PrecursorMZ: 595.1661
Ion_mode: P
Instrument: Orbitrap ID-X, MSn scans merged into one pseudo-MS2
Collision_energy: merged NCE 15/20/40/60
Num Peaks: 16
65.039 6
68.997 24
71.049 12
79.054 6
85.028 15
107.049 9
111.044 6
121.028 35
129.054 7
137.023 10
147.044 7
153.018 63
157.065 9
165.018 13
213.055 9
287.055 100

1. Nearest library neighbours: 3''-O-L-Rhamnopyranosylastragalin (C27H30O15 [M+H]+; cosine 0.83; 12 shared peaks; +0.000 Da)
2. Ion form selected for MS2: [M+H]+
3. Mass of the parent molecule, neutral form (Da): 594.1585
4. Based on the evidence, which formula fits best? C27H30O15
5. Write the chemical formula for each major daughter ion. 287.055 C15H11O6+; 153.018 C7H5O4+; 121.028 C7H5O2+
6. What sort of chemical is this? Phenylpropanoids and polyketides > Flavonoids > Flavonoid glycosides
7. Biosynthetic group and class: Shikimates and Phenylpropanoids; Flavonoids; Flavonols
8. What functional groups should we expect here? phenol, alcohol, glycoside, benzene ring
9. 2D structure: CC1OC(OC2C(Oc3c(-c4ccc(O)cc4)oc4cc(O)cc(O)c4c3=O)OC(CO)C(O)C2O)C(O)C(O)C1O
10. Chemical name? kaempferol 3-neohesperidoside
11. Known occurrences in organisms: Ginkgo biloba, Clitoria ternatea, Allium ursinum and 9 more
